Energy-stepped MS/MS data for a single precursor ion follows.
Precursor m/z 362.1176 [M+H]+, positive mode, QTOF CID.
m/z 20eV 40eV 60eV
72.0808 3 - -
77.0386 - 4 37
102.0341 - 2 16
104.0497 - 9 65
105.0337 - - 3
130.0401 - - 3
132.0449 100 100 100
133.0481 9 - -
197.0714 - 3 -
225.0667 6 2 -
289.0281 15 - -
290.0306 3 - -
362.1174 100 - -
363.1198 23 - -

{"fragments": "289.0281 C13H9N2O4S+, 132.0449 C8H6NO+, 104.0497 C7H6N+, 102.0341 C7H4N+, 77.0386 C6H5+", "formula": "C17H19N3O4S", "smiles": "O=S(=O)(c1ccc(=O)n(Cc2nc3ccccc3o2)c1)N(CC)CC"}
